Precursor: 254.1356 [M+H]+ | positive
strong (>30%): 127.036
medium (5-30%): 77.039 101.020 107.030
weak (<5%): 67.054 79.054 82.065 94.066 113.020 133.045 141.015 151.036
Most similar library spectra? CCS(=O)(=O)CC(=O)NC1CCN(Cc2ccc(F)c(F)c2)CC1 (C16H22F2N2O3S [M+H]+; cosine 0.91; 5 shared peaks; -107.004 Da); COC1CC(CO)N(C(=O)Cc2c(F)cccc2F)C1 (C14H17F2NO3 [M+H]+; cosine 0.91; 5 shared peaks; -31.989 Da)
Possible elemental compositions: C14H17F2NO (+2.0 ppm), C10H24NO2PS (+7.1 ppm), C7H20N5O3P (-8.1 ppm), C8H20ClN5O2 (-8.8 ppm); 13 CHNOPSFCl formulas within 10 ppm
What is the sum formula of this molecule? C14H17F2NO
Note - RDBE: 6
Compound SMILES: OC1(Cc2ccc(F)cc2F)CC2CCC(C1)N2
Putative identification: 3-[(2,4-difluorophenyl)methyl]-8-azabicyclo[3.2.1]octan-3-ol
MS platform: Bruker timsTOF Pro 2
CE: 60 eV
CCS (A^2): 157.9
